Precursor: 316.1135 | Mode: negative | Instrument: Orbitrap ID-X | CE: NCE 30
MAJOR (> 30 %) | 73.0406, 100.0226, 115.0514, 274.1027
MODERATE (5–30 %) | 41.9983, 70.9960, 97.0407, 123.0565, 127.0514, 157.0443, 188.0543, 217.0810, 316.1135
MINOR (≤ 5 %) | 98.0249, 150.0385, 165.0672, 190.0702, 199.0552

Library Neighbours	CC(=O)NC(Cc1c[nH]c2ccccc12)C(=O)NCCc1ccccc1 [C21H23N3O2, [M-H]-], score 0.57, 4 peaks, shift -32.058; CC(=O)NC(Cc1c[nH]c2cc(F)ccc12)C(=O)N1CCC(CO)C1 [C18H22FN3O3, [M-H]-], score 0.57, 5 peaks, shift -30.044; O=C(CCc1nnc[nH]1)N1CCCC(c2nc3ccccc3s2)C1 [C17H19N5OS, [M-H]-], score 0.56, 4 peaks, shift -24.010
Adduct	[M-H]-
Candidate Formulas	C13H17F6NO (-2.1 ppm), C14H24NO3PS (-2.1 ppm), C21H16FNO (-2.6 ppm), C16H19N3O2S (+3.1 ppm); 24 CHNOPSFCl formulas within 5 ppm
Formula	C16H19N3O2S
Fragments	274.1027 C14H16N3OS-, 188.0543 C11H10NS-, 115.0514 C4H7N2O2-, 100.0226 C4H6NS-, 73.0406 C2H5N2O-
Smiles	CC(=O)NCC(=O)NCc1sc(-c2ccccc2C)nc1C
